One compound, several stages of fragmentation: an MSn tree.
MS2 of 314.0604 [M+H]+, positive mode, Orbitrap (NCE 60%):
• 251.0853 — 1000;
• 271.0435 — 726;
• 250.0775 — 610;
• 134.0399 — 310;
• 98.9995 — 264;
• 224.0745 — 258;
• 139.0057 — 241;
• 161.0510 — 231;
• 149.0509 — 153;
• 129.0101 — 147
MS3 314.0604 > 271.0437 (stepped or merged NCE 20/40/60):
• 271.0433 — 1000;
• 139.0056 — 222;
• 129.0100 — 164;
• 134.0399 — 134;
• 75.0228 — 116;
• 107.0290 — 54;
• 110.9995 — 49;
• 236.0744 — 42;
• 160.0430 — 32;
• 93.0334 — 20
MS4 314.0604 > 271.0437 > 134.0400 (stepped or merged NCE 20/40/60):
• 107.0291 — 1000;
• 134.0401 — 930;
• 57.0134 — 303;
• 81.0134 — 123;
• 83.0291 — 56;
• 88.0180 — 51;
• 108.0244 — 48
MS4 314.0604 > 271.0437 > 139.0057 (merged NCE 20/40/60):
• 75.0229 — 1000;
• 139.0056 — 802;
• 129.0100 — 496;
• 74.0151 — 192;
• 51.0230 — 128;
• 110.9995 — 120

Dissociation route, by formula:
C15H10ClFN5+ -(HN3)-> C15H9ClFN2+ -(C7H4ClN)-> C8H5FN+
1. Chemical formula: C15H9ClFN5
2. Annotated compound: 3-[1-(4-chlorophenyl)-1H-tetraazol-5-yl]-5-fluoro-1H-indole
3. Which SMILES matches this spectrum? Fc1ccc2[nH]cc(-c3nnnn3-c3ccc(Cl)cc3)c2c1
